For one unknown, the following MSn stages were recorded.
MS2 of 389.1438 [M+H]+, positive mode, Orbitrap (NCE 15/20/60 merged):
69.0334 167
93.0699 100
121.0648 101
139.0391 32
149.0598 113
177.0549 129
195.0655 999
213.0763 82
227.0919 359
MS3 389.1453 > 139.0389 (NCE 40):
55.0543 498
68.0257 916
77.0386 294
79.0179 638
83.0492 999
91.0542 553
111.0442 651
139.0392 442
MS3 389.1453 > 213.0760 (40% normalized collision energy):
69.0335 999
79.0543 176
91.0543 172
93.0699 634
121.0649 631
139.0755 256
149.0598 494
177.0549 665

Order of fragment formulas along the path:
C17H25O10+ -(C10H18O7)-> C7H7O3+
C17H25O10+ -(C7H12O5)-> C10H13O5+
Which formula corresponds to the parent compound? C17H24O10. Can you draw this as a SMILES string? COC(=O)C1=COC(OC2OC(CO)C(O)C(O)C2O)C2C(C)CC(=O)C12. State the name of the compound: Verbenalin.
